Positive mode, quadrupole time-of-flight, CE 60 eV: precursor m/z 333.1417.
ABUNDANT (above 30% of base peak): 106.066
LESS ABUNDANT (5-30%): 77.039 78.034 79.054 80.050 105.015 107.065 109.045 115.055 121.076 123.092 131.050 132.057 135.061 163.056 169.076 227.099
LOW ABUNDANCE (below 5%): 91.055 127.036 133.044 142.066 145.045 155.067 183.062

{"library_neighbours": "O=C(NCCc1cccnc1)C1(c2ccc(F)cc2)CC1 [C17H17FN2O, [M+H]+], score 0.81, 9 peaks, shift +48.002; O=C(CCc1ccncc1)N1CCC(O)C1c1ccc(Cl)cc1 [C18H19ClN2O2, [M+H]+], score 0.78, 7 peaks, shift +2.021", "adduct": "[M+H]+", "formula": "C18H18F2N2O2", "fragments": "106.066 C7H8N+, 80.050 C5H6N+, 78.034 C5H4N+", "smiles": "C1(C(F)F)Oc2ccccc2CC1C(=O)NC(C)c1cccnc1"}
